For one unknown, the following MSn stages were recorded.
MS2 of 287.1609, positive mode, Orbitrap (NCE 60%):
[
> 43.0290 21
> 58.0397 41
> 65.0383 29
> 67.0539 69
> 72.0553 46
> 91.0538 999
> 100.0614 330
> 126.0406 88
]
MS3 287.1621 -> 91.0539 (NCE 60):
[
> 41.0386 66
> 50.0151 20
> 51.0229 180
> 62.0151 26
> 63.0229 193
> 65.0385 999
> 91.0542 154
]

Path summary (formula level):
C14H19N6O+ -(C7H12N6O)-> C7H7+
1. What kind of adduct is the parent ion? [M+H]+
2. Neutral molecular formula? C14H18N6O
3. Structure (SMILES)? Cn1nnc(NC(=O)NCC2CC(c3ccccc3)C2)n1
